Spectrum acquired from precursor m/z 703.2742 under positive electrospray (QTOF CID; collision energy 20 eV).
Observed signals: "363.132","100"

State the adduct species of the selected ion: [2M+Na]+
Suggest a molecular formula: C19H20N2O4
Annotated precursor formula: C38H40N4NaO8+
